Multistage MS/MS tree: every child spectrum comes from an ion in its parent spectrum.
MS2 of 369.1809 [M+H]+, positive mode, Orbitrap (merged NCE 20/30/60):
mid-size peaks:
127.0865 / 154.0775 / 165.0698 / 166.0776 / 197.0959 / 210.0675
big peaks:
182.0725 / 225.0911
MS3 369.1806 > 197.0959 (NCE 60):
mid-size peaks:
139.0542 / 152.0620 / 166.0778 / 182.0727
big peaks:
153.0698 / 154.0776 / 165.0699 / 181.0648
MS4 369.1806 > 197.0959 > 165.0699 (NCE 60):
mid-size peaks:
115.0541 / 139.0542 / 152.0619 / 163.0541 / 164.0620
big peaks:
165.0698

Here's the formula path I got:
C21H25N2O4+ -(C7H12N2O3)-> C14H13O+ -(CH4O)-> C13H9+
Identify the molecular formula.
C21H24N2O4
Structure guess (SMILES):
COc1ccc(-c2ccccc2C)c(C(=O)N2CC(O)C(CC(N)=O)C2)c1
